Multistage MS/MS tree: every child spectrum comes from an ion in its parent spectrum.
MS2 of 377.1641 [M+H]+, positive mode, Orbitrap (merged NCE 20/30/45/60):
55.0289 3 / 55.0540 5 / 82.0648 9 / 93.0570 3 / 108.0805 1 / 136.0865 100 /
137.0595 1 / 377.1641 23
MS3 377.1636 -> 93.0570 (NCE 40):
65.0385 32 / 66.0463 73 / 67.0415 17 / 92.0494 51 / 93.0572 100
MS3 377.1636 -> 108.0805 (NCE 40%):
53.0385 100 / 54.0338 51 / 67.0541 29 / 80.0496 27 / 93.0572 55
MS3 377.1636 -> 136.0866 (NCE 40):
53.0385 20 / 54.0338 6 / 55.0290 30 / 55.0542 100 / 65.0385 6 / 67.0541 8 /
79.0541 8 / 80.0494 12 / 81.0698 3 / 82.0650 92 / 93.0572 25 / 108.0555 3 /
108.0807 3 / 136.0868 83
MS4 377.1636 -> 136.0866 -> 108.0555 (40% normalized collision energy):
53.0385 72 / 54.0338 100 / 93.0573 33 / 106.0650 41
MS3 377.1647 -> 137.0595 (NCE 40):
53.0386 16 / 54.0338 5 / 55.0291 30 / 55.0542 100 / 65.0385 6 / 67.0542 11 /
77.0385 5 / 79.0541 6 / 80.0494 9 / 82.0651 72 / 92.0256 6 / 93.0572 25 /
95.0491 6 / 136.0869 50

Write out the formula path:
C16H19F2N8O+ -(C9H9F2N5O)-> C7H10N3+ -(C2H4)-> C5H6N3+
What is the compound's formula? C16H18F2N8O. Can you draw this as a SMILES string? O=C(Nc1cnn(Cc2nnc3n2CCCC3)c1)c1ccnn1CC(F)F.
